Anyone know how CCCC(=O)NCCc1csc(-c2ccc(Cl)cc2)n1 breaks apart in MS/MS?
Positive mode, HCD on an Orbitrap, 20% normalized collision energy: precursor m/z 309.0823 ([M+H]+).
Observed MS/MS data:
peak 210.0144 7
peak 222.0143 98
peak 239.0408 60
peak 291.0723 3
peak 309.0828 100
